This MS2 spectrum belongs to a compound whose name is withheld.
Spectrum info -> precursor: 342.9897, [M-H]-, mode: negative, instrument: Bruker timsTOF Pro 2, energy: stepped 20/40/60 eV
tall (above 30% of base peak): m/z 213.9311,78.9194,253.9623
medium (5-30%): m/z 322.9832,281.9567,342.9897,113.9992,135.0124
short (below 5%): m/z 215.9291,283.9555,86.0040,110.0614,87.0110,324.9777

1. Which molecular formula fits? C13H11BrF2N2O2
2. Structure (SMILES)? c1(F)cc(F)c(Br)cc1NC(=O)Cc1c(C)noc1C
